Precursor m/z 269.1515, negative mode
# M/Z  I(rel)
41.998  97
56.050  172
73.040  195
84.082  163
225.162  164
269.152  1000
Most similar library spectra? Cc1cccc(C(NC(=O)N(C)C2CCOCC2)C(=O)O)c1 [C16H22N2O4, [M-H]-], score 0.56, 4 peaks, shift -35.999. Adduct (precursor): [M-H]-. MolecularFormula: C13H22N2O4. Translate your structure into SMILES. CN(C(=O)N1CCCC(C(=O)O)C1)C1CCOCC1. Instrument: Orbitrap ID-X, MSn scans merged into one pseudo-MS2. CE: NCE 20/40/45/60 merged.
